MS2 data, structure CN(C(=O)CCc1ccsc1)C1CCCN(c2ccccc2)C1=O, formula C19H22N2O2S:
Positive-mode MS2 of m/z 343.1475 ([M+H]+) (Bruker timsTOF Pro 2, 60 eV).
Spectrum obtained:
major, over 30%:
84.0813 [C5H10N+], 146.0967 [C10H12N+]
moderate, 5 to 30%:
77.0390 [C6H5+], 97.0110 [C5H5S+], 104.0500 [C7H6N+], 111.0266 [C6H7S+], 131.0730 [C9H9N+], 144.0813 [C10H10N+]
minor, up to 5%:
82.0657 [C5H8N+], 117.0580 [C8H7N+], 118.0656 [C8H8N+], 130.0659 [C9H8N+], 159.1043 [C11H13N+], 187.1235 [C12H15N2+]
